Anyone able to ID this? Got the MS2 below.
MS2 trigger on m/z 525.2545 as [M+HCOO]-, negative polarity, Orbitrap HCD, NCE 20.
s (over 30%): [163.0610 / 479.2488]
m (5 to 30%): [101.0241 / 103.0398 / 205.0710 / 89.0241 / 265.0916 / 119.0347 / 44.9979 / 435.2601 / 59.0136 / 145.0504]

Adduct [M+HCOO]- -> M = 525.2545 - 44.9982 = 480.2563 Da
Got 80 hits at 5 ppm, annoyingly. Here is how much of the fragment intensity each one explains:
C16H33FN10O6 -1.2 ppm, 100%
C19H32N10O5 +1.2 ppm, 100%
C22H40O11 -1.6 ppm, 100%
Result: C22H40O11 (-1.6 ppm, RDBE 3). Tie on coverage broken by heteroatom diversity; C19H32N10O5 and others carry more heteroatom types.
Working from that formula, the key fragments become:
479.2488 C22H39O11-, loss of formic acid from the adduct (CH2O2)
265.0916 C10H17O8-, loss of C13H24O5
205.0710 C8H13O6-, loss of C15H28O7
163.0610 C6H11O5-, loss of C17H30O8
119.0347 C4H7O4-, loss of C19H34O9
103.0398 C4H7O3-, loss of C19H34O10
101.0241 C4H5O3-, loss of C19H36O10
89.0241 C3H5O3-, loss of C20H36O10
44.9979 CHO2-, loss of C22H40O11
For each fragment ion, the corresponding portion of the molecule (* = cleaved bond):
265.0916 *OC(COC1OC(C)C(O)C(O)C1O)C(O)C(*)O
163.0610 *OC1OC(C)C(O)C(O)C1O
103.0398 *OC(C)C(O)C(*)O
101.0241 *OC(C)C(O)C(*)O
ID: CC(=CCCC(C)(C)O)CCOC1OC(COC2OC(C)C(O)C(O)C2O)C(O)C(O)C1O  FORMULA: C22H40O11
Into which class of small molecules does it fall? Fatty acyl glycosides
